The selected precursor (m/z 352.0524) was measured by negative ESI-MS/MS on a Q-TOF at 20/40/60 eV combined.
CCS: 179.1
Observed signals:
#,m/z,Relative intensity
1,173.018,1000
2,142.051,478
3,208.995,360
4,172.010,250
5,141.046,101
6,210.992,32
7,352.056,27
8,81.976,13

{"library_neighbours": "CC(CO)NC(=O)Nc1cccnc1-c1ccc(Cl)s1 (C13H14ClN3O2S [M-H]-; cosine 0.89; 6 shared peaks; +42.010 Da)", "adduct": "[M-H]-", "neutral_mass": "353.0601", "formula": "C15H16ClN3O3S", "groups": "alcohol; urea; pyridine; thiophene; aryl chloride", "name": "1-[2-(5-chlorothiophen-2-yl)pyridin-3-yl]-3-[3-(hydroxymethyl)oxolan-3-yl]urea", "smiles": "O=C(Nc1cccnc1-c1ccc(Cl)s1)NC1(CO)CCOC1"}
